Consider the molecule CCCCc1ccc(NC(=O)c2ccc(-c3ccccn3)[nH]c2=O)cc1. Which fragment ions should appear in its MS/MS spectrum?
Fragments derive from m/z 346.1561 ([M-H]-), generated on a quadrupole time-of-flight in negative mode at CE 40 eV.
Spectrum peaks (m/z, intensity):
171.0562,100 = C10H7N2O-;
346.1559,23 = C21H20N3O2-;
303.1014,11 = C18H13N3O2-;
144.0450,8 = C9H6NO-;
170.0482,5 = C10H6N2O-;
142.0533,3 = C9H6N2-;
143.0611,3 = C9H7N2-
